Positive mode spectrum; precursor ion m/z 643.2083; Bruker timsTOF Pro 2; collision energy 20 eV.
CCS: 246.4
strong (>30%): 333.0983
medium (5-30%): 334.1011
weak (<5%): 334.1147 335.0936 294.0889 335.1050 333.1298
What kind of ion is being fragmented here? [2M+Na]+
What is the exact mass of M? 310.1084
Molecular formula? C15H19ClN2O3
What's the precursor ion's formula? C30H38Cl2N4NaO6+
Number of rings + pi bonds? 7
